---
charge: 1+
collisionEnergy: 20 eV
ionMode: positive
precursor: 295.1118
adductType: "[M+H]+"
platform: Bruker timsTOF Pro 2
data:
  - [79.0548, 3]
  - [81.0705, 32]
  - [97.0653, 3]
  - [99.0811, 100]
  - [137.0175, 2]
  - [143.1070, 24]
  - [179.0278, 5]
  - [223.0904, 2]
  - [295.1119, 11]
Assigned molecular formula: C14H18N2O3S. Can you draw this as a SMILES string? CC(OCC1CCCCO1)c1nc(-c2ccsc2)no1.
